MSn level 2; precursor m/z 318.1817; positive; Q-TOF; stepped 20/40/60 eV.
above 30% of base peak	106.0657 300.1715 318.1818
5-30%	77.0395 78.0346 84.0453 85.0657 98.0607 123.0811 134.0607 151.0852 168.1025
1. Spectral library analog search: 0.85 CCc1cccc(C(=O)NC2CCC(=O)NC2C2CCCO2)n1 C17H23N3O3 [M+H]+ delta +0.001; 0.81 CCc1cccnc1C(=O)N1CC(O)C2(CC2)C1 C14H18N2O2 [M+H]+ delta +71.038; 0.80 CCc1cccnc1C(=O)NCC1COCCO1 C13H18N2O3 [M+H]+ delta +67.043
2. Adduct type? [M+H]+
3. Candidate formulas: C9H25ClFN7O2 (+0.6 ppm), C10H23N9OS (-0.6 ppm), C17H23N3O3 (+1.5 ppm), C10H20FN9O2 (+6.4 ppm), C12H21F2N7O (-9.9 ppm); 23 CHNOPSFCl formulas within 10 ppm
4. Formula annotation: C17H23N3O3
5. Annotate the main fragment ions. 300.1715 C17H22N3O2+; 168.1025 C9H14NO2+; 151.0852 C8H11N2O+; 134.0607 C8H8NO+; 106.0657 C7H8N+; 84.0453 C4H6NO+; 78.0346 C5H4N+; 77.0395 C6H5+
6. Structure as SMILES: CCc1cccnc1C(=O)NC1CCC(=O)NC1C1CCCO1
